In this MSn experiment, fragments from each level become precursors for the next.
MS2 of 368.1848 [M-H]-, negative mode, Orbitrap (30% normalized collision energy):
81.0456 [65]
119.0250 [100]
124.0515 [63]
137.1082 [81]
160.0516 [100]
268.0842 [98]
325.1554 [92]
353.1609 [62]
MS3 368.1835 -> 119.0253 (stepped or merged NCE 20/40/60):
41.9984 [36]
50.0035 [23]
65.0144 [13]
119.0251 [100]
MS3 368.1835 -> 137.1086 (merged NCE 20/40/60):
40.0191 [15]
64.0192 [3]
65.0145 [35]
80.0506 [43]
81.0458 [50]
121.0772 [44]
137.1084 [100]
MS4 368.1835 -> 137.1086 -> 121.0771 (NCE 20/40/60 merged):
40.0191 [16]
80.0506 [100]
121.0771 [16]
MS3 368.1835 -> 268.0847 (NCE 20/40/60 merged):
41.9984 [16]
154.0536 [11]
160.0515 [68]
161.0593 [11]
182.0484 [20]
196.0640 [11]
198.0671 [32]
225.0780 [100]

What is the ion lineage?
C18H22N7O2- -(C10H9N5O2)-> C8H13N2- -(CH4)-> C7H9N2-
Elemental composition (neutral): C18H23N7O2
Suggested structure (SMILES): n1nnn(-c2cc(NC(=O)c3cnn(C(C)(C)C)c3C)ccc2OC)c1C
